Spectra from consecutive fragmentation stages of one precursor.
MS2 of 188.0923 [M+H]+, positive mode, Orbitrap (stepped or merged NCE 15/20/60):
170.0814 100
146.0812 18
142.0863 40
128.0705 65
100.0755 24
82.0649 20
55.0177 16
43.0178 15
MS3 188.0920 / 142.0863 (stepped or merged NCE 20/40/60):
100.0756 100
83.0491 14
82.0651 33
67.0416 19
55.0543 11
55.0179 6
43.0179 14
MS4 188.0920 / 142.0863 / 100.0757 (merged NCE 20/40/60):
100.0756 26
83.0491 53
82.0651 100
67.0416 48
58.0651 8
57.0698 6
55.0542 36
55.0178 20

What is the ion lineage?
C8H14NO4+, minus CH2O2 gives C7H12NO2+, minus C2H2O gives C5H10NO+
Formula	C8H13NO4
Smiles	CC(=O)NC(C)C(=O)CCC(=O)O
Name	Alaremycin 2
